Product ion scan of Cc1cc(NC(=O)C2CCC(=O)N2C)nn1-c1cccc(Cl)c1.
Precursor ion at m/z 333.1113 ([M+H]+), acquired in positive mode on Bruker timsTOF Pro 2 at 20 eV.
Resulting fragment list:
mz 98.0606 abund 57 = C5H8NO+;
mz 208.0644 abund 34 = C10H11ClN3+;
mz 274.0754 abund 41 = C14H13ClN3O+;
mz 333.1120 abund 100 = C16H18ClN4O2+
